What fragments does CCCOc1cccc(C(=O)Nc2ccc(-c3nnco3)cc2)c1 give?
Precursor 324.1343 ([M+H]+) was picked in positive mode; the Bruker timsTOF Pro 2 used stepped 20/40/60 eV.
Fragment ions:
S above 30% of base peak	93.034, 121.029, 163.076, 282.094, 324.135
M 5-30%	135.081, 240.066, 283.090
W below 5%	65.039, 91.055, 120.045, 188.045, 283.116
Collision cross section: 189.1
